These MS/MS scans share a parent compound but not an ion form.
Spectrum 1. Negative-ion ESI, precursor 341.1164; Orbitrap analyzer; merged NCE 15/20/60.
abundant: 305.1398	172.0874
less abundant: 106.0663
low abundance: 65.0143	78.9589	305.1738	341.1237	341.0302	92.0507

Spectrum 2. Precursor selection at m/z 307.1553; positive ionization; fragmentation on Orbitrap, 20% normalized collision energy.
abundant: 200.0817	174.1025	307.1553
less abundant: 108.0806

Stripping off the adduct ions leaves 306.1470 from 341.1164 as [M+Cl]-; 306.1480 from 307.1553 as [M+H]+.
{"formula": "C18H18N4O", "fragments": "from the [M+Cl]- precursor, 305.1398 C18H17N4O-; 172.0874 C10H10N3-; 106.0663 C7H8N-", "smiles": "Cc1ccc(NC(=O)Nc2cc(C)nn2-c2ccccc2)cc1"}
